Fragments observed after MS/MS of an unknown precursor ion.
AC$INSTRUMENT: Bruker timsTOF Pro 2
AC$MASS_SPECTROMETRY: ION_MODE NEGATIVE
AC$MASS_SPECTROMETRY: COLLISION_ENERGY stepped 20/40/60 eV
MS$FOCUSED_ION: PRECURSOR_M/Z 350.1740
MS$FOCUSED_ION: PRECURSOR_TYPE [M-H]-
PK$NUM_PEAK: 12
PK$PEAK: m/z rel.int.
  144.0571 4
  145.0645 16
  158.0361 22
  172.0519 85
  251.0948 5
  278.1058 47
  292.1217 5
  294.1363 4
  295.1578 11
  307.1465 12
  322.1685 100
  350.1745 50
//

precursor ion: C18H20N7O-
formula: C18H21N7O
rdbe: 12
name: 6-(diethylamino)-N-[4-methyl-3-(1H-1,2,3,4-tetrazol-1-yl)phenyl]pyridine-3-carboxamide
smiles: n1ncn(-c2cc(NC(=O)c3ccc(N(CC)CC)nc3)ccc2C)n1
